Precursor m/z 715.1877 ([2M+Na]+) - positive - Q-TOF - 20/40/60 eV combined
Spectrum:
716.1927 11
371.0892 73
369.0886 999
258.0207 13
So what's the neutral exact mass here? 346.0987. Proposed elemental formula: C17H18N2O4S. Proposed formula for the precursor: C34H36N4NaO8S2+.
